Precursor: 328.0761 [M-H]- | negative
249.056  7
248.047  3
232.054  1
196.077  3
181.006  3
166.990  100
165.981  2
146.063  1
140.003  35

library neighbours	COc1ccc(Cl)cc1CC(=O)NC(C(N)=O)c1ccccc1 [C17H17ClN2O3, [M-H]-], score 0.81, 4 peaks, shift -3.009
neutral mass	329.0830
candidate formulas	C15H17ClFNO4 (+1.1 ppm), C11H18F2NO6P (-1.8 ppm), C19H11F4N (+1.9 ppm), C9H17F5NO4P (+5.6 ppm); 70 CHNOPSFCl formulas within 10 ppm
formula	C15H17ClFNO4
groups	carboxylic acid, amide, methoxy, benzene ring, pyrrolidine, aryl chloride
smiles	COc1ccc(Cl)cc1CC(=O)N1CCC(CF)(C(=O)O)C1
instrument	Bruker timsTOF Pro 2
collision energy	40 eV
ccs	173.6
